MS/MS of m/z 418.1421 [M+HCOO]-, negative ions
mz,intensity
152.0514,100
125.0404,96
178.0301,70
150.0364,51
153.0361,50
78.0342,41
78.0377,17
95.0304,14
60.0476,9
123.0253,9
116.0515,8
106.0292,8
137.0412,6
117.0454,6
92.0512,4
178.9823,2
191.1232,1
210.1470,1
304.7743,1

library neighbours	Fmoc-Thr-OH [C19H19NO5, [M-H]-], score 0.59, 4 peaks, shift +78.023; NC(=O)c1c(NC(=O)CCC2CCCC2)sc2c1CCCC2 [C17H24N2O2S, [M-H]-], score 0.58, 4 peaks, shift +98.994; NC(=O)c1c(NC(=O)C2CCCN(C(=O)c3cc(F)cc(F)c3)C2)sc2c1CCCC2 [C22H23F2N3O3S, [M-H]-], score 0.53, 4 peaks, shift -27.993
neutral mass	373.1438
formula	C19H20FN3O4
smiles	O=C(NCc1cc(F)cc2c1OCOC2)NC1CCOC1c1ccncc1
name	rac-1-[(6-fluoro-2,4-dihydro-1,3-benzodioxin-8-yl)methyl]-3-[(2R,3S)-2-(pyridin-4-yl)oxolan-3-yl]urea
instrument	Bruker timsTOF Pro 2
collision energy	60 eV
ccs	196.9
